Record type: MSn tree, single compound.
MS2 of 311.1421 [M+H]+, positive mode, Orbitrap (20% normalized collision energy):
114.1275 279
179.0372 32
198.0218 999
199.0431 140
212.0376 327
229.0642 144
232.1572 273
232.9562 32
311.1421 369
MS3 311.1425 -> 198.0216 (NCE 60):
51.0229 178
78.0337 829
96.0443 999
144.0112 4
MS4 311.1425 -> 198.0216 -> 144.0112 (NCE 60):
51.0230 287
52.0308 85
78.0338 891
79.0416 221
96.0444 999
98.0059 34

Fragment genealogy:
C15H23N2O3S+ -(C7H15N)-> C8H8NO3S+ -(C3H2O)-> C5H6NO2S+
- Determine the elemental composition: C15H22N2O3S
- Enter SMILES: CC(C(=O)N(C)C1CCCCC1)S(=O)(=O)c1ccccn1
